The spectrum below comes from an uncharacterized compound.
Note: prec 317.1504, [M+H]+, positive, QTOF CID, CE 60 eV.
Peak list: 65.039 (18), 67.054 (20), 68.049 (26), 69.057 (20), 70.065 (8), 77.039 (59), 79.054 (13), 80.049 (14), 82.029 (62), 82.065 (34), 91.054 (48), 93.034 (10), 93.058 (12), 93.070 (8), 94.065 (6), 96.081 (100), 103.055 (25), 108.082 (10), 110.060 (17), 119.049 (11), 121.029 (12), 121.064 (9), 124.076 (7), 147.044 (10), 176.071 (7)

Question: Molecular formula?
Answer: C17H20N2O4
Question: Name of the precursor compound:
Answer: 3-{2-[2-(3-methyl-1,2-oxazol-5-yl)pyrrolidin-1-yl]ethoxy}benzoic acid
Question: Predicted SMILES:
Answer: Cc1cc(C2CCCN2CCOc2cccc(C(=O)O)c2)on1
